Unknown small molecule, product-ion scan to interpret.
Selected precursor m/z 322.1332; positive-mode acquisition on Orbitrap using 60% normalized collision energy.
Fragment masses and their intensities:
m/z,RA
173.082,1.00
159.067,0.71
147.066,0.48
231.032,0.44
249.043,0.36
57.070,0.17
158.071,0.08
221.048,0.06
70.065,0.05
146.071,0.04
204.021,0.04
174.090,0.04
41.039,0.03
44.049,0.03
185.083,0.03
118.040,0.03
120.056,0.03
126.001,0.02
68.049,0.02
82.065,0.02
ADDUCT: [M+H]+
NEUTRAL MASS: 321.1259
FORMULA: C14H19N5O2S
RDBE: 8
GROUPS: aniline nitrogen; sulfonamide; imidazole
SMILES: CN(CC1CN(c2ccc3nccn3n2)C1)S(=O)(=O)C1CC1
